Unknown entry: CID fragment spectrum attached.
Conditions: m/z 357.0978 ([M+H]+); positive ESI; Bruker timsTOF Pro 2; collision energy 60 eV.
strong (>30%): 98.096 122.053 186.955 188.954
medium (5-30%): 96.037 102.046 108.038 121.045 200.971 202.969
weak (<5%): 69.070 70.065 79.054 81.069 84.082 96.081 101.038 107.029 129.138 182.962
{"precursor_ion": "C16H23BrFN2O+", "formula": "C16H22BrFN2O", "rdbe": "6", "groups": "amide; secondary amine; benzene ring; piperidine; aryl fluoride; aryl bromide", "smiles": "CNCC1CCCN(C(=O)CCc2ccc(Br)cc2F)C1"}
